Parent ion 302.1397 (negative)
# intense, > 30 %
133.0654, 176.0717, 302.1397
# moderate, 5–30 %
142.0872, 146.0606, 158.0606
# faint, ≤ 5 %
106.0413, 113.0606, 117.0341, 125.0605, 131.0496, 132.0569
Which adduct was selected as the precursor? [M-H]-
Which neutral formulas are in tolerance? C17H21NO4 (-0.3 ppm), C10H18FN7O3 (+4.8 ppm), C8H20F3N7S (+5.5 ppm), C15H20F3NO2 (+7.8 ppm); 23 CHNOPSFCl formulas within 10 ppm
Which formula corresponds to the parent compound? C17H21NO4
Precursor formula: C17H20NO4-
Major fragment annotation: 176.0717 C10H10NO2-; 142.0872 C7H12NO2-; 133.0654 C9H9O-
Q: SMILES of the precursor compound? C1(C(=O)NCC(CC2CC2)C(=O)O)COc2ccccc2C1
Instrument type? Bruker timsTOF Pro 2
Which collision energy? 20/40/60 eV combined
CCS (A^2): 180.0
